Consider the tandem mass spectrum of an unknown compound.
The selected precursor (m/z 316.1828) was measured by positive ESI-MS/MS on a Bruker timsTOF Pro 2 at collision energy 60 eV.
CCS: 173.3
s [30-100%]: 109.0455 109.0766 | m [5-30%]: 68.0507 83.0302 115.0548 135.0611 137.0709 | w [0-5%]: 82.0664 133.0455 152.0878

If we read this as [M+H]+, the neutral should be 316.1828 - 1.0073 = 315.1755 Da.
Of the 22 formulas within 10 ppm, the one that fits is C18H22FN3O (+2.6 ppm, RDBE 9).
Annotated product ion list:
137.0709 C7H9N2O+, loss of C11H14FN
135.0611 C9H8F+, loss of C9H15N3O
133.0455 C9H6F+, loss of C9H17N3O
115.0548 C9H7+, loss of C9H16FN3O
109.0766 C6H9N2+, loss of C12H14FNO
109.0455 C7H6F+, loss of C11H17N3O; fluorobenzyl
68.0507 C4H6N+, loss of C14H17FN2O
Annotation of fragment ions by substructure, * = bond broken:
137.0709 *C(=O)Cc1c(C)n[nH]c1C
109.0766 *Cc1c(C)n[nH]c1C
109.0455 *Cc1cccc(F)c1
68.0507 *NC1(*)CCC1
All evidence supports C18H22FN3O with the connectivity Cc1n[nH]c(C)c1CC(=O)NC1(Cc2cccc(F)c2)CCC1.
